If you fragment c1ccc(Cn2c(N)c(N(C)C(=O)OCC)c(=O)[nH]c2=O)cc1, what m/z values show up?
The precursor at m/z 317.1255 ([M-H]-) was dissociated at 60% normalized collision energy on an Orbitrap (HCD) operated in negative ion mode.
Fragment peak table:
m/z 180.0291 (1.000)
m/z 41.9982 (0.402)
m/z 123.0074 (0.233)
m/z 165.0055 (0.151)
m/z 138.0310 (0.114)
m/z 137.0231 (0.082)
m/z 179.0214 (0.069)
m/z 44.9979 (0.040)
m/z 271.0847 (0.034)
m/z 121.9996 (0.026)
m/z 200.0830 (0.022)
